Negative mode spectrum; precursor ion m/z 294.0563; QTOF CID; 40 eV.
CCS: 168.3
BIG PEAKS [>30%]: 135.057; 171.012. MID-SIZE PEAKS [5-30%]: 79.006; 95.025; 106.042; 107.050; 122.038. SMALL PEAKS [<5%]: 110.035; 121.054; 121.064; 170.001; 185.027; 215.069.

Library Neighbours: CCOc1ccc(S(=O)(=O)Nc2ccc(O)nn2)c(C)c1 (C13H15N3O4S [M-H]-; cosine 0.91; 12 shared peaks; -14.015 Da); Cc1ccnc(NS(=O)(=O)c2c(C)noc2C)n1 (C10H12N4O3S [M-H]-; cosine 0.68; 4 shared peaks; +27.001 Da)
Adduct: [M-H]-
Formula: C12H13N3O4S
Fragments: 185.027 C8H9O3S-, 171.012 C7H7O3S-, 107.050 C7H7O-, 95.025 C4H3N2O-, 79.006 C4HNO-
Rdbe: 8
Groups: methoxy, sulfonamide, benzene ring
Smiles: COc1ccc(S(=O)(=O)Nc2ccc(O)nn2)cc1C
